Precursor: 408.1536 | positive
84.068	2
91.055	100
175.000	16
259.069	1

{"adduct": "[M+H]+", "candidate_formulas": "C14H26Cl2F3N5O (-0.8 ppm), C20H20F3N3O3 (+1.6 ppm), C14H23ClFN7O4 (-5.1 ppm), C13H30ClN3O7S (-7.3 ppm); 143 CHNOPSFCl formulas within 10 ppm", "formula": "C20H20F3N3O3", "fragments": "175.000 C7H2F3O2+, 91.055 C7H7+", "smiles": "CN(Cc1ccccc1)C(=O)N1CCN(C(=O)c2cc(F)c(F)c(O)c2F)CC1", "instrument": "Bruker timsTOF Pro 2", "collision_energy": "40 eV", "ccs": "187.1"}
